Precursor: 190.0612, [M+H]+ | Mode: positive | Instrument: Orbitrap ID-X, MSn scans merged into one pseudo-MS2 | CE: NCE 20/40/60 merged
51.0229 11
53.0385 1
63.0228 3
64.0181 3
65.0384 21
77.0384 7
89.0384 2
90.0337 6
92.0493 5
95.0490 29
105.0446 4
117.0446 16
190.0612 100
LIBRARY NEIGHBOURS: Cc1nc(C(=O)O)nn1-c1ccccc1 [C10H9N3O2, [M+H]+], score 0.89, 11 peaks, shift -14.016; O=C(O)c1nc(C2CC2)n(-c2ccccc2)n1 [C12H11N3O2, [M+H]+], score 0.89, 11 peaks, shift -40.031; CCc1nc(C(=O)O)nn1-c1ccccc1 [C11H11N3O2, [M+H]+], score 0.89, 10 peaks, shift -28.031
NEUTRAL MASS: 189.0538
FORMULA: C9H7N3O2
RDBE: 8
SMILES: c1cccc(-n2cnc(C(=O)O)n2)c1
